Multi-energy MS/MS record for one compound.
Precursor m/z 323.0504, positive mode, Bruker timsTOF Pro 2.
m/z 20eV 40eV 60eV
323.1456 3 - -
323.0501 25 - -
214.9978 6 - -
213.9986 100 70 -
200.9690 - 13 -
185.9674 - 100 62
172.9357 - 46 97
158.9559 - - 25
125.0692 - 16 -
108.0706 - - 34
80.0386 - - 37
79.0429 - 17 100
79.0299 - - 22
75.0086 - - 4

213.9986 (C7H9BrN3+) rules the low-energy spectrum, and 79.0429 (C5H5N+) rules the high-energy one.
1. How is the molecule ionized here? [M+H]+
2. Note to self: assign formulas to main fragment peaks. 213.9986 C7H9BrN3+, 172.9357 C4H2BrN2O+, 158.9559 C4H4BrN2+, 125.0692 C6H9N2O+, 108.0706 C6H8N2+, 79.0429 C5H5N+
3. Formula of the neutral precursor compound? C13H15BrN4O
4. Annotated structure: CCn1ncc(Br)c1C(=O)N(C)c1ccnc(C)c1
5. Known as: 4-bromo-1-ethyl-N-methyl-N-(2-methylpyridin-4-yl)-1H-pyrazole-5-carboxamide
